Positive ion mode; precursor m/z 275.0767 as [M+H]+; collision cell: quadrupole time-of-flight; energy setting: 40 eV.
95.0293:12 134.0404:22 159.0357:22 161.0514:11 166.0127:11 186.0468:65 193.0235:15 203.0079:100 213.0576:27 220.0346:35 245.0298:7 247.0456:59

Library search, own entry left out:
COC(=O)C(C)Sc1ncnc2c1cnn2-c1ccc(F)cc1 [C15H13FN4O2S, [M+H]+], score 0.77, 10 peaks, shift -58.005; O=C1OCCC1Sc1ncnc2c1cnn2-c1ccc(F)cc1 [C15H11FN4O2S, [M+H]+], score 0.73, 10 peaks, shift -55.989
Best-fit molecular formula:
C13H11FN4S
Major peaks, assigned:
247.0456 C11H8FN4S+; 245.0298 C11H6FN4S+; 213.0576 C11H6FN4+; 95.0293 C6H4F+
Which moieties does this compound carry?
thioether, benzene ring, pyrazole, pyrimidine, aryl fluoride
Deduced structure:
n1cnc2c(cnn2-c2ccc(F)cc2)c1SCC
